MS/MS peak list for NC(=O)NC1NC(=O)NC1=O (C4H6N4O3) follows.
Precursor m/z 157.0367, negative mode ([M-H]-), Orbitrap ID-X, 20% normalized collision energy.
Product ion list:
strong (>30%): 41.998 [CNO-] 97.004 [C3HN2O2-] 114.031 [C3H4N3O2-]
medium (5-30%): 71.025 [C2H3N2O-] 157.037 [C4H5N4O3-]
weak (<5%): 59.025 [CH3N2O-] 140.010 [C4H2N3O3-]
